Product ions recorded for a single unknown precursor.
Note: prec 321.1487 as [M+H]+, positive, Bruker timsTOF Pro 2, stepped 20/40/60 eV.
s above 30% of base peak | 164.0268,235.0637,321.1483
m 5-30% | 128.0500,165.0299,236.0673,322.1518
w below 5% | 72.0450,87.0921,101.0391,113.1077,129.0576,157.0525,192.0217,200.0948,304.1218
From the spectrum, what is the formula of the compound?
C16H21ClN4O
2D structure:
O=C(Cc1c[nH]c2cc(Cl)ccc12)NCCN1CCNCC1
